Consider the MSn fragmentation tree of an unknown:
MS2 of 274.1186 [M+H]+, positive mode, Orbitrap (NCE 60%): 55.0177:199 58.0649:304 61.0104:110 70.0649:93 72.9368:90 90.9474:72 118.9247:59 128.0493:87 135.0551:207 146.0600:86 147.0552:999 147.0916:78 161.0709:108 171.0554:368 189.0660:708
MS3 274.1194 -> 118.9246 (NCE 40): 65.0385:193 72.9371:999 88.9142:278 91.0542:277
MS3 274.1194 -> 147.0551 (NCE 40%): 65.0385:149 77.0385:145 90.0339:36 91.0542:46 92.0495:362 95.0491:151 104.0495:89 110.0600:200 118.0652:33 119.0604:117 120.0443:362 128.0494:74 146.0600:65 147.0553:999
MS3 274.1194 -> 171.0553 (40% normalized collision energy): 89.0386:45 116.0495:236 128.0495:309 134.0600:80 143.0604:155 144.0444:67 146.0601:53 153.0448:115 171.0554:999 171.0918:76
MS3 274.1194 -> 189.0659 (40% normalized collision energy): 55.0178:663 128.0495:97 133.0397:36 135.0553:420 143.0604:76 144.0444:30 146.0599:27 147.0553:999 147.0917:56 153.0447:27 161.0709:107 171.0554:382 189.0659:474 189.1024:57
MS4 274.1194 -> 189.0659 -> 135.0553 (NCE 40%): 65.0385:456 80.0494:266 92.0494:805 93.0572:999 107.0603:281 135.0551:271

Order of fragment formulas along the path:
C14H16N3O3+ -(C6H9NO2)-> C8H7N2O+
C14H16N3O3+ -(C4H9NO2)-> C10H7N2O+
C14H16N3O3+ -(C4H7NO)-> C10H9N2O2+ -(C3H2O)-> C7H7N2O+
formula	C14H15N3O3
smiles	c12ccc(N3C(=O)C(C)N(C)C3=O)cc1NC(=O)CC2
